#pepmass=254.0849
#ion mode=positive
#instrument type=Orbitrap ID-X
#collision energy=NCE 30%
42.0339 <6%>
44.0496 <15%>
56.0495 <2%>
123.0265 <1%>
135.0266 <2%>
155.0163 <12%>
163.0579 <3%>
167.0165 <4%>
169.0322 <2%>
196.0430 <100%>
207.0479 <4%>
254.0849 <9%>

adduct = [M+H]+
neutral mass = 253.0773
precursor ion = C12H16NO3S+
fragments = 196.0430 C9H10NO2S+; 155.0163 C7H7O2S+; 44.0496 C2H6N+
formula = C12H15NO3S
rdbe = 6
groups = carboxylic acid, secondary amine, piperidine, thiophene
smiles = s1c(C(=O)O)cc2c1C1(CCNCC1)OCC2
